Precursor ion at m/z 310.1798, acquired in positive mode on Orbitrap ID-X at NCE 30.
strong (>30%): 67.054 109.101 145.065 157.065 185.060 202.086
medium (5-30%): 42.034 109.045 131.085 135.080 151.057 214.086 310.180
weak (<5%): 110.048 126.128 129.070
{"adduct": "[M+H]+", "formula": "C20H23NO2", "groups": "amide, benzene ring", "smiles": "O=C(COc1ccc2ccccc2c1)NCCC1=CCCCC1"}
